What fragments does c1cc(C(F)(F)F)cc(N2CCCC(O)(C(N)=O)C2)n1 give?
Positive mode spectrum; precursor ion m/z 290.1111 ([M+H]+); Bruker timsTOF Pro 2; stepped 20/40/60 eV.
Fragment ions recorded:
S (above 30% of base peak) | 175.048 [C7H6F3N2+], 245.091 [C11H12F3N2O+], 290.112 [C12H15F3N3O2+]
M (5-30%) | 146.022 [C6H3F3N+], 187.049 [C8H6F3N2+], 189.064 [C8H8F3N2+], 201.064 [C9H8F3N2+], 227.080 [C11H10F3N2+], 229.096 [C11H12F3N2+], 255.075 [C12H10F3N2O+]
W (below 5%) | 126.016, 217.059 [C9H8F3N2O+]
